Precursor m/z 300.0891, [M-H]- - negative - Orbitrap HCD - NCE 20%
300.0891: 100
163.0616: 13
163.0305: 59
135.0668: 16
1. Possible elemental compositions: C9H13ClFN9 (-0.9 ppm), C9H21ClN3O4P (+1.8 ppm), C7H17F2N7S2 (+2.9 ppm), C14H12FN5O2 (-3.7 ppm), C16H15NO5 (+4.5 ppm); 18 CHNOPSFCl formulas within 5 ppm
2. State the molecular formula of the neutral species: C14H12FN5O2
3. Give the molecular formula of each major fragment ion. 163.0616 C7H7N4O-; 135.0668 C6H7N4-
4. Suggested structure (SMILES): c1(-c2cc(C)nn2C)nnc(NC(=O)c2ccc(F)cc2)o1
